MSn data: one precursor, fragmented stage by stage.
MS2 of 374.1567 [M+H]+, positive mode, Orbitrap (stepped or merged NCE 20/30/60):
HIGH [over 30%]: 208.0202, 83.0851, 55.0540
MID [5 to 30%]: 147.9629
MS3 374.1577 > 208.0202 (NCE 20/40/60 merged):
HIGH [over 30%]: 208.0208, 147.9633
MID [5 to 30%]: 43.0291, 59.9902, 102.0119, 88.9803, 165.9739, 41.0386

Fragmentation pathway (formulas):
C16H28N3O3S2+ -(C11H18O)-> C5H10N3O2S2+
Formula: C16H27N3O3S2
Smiles: C1CC(C(=O)Nc2nnc(S(=O)(=O)CCC)s2)CCC1CCCC
